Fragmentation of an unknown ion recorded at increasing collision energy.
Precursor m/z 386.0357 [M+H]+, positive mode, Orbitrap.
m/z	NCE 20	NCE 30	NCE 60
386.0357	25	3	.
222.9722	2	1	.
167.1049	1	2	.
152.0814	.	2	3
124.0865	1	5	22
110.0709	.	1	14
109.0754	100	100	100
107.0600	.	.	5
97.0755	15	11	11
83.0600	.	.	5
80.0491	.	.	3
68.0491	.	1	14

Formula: C14H16IN3O2
Smiles: Cc1nn(C)cc1CNC(=O)COc1ccc(I)cc1
